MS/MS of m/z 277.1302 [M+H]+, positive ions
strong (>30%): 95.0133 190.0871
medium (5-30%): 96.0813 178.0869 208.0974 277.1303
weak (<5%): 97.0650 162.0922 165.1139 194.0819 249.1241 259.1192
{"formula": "C13H16N4O3", "precursor_ion": "C13H17N4O3+", "rdbe": "8", "smiles": "O=C(c1ccoc1)N1CCCC(O)(Cn2ccnn2)C1", "instrument": "Bruker timsTOF Pro 2", "collision_energy": "20 eV", "ccs": "158.4"}
